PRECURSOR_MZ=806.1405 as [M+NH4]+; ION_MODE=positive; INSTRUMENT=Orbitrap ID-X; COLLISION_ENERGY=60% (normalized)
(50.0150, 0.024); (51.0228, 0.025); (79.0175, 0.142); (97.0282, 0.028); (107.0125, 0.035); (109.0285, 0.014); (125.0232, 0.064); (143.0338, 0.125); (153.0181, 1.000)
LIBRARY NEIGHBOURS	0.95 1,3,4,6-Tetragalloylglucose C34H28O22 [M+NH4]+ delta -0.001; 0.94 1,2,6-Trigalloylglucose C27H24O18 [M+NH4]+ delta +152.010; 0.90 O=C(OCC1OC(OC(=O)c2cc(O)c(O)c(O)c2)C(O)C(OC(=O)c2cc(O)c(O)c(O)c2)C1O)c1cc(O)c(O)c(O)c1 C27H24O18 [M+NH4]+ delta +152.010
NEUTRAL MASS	788.1072
FORMULA	C34H28O22
FRAGMENTS	153.0181 C7H5O4+; 143.0338 C6H7O4+; 125.0232 C6H5O3+; 107.0125 C6H3O2+; 79.0175 C5H3O+
CLASS	Phenylpropanoids and polyketides / Tannins
NP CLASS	Shikimates and Phenylpropanoids; Phenolic acids (C6-C1)
SMILES	O=C(OCC1OC(OC(=O)c2cc(O)c(O)c(O)c2)C(OC(=O)c2cc(O)c(O)c(O)c2)C(O)C1OC(=O)c1cc(O)c(O)c(O)c1)c1cc(O)c(O)c(O)c1
NAME	1,2,4,6-tetragalloylglucose
REPORTED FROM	Punica granatum, Phyllanthus niruri and others
